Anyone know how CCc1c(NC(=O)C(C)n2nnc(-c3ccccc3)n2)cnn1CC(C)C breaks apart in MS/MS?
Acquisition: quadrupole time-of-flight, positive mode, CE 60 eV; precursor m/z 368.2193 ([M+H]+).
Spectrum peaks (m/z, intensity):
[77.0396 | 7 [C6H5+] / 82.0408 | 3 [C3H4N3+] / 82.0661 | 4 / 95.0612 | 12 [C5H7N2+] / 96.0689 | 4 [C5H8N2+] / 104.0505 | 24 [C7H6N+] / 109.0642 | 4 / 110.0360 | 48 [C4H4N3O+] / 110.0725 | 5 [C5H8N3+] / 111.0800 | 9 / 121.0403 | 5 [C6H5N2O+] / 124.0881 | 18 [C6H10N3+] / 138.0670 | 100 [C6H8N3O+] / 194.1301 | 3 [C10H16N3O+] / 196.0879 | 5 / 198.1033 | 7]
